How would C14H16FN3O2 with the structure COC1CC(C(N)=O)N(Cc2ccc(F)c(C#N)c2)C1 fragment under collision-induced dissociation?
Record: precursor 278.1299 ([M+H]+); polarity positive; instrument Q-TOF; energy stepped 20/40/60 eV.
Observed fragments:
107.0303 20 C7H4F+
134.0413 100 C8H5FN+
201.0833 18 C12H10FN2+
233.1103 90 C13H14FN2O+
278.1309 5 C14H17FN3O2+
